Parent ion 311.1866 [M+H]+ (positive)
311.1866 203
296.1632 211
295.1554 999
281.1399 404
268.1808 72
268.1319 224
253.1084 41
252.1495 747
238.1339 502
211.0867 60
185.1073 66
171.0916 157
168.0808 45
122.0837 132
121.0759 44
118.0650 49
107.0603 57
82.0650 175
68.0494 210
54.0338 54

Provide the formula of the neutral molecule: C18H22N4O. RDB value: 10. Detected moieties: amide, aniline nitrogen, benzene ring, pyrimidine. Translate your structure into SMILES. CC(C)(C)c1cc(Nc2ccc(C(N)=O)cc2)nc(C2CC2)n1. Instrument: Orbitrap ID-X, MSn scans merged into one pseudo-MS2. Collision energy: stepped or merged NCE 20/40/60.
